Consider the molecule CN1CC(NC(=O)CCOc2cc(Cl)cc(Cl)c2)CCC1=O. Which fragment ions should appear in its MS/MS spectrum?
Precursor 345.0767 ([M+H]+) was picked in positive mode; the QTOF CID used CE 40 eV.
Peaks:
{70.0656, 14.3} "C4H8N+"|{71.0495, 22.8} "C4H7O+"|{84.0812, 17.7} "C5H10N+"|{98.0609, 66.3} "C5H8NO+"|{99.0450, 22.0} "C5H7O2+"|{112.0765, 100.0} "C6H10NO+"|{129.1031, 39.1} "C6H13N2O+"|{146.9766, 6.1} "C6H5Cl2+"|{152.0718, 85.5} "C8H10NO2+"|{165.1031, 14.8} "C9H13N2O+"|{174.9716, 30.8} "C7H5Cl2O+"
CCS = 170.9
